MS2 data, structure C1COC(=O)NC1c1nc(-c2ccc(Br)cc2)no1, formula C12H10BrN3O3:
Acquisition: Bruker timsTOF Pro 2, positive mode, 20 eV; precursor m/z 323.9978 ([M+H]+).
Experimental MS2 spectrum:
84.0449 5
100.0396 58
154.9481 2
169.9602 2
196.9712 100
201.0537 36
208.9713 4
222.9506 91
224.9657 7
237.0026 5
249.9601 4
251.9763 15
252.0103 3
277.9914 2
296.0039 26
305.9877 9
323.9981 35
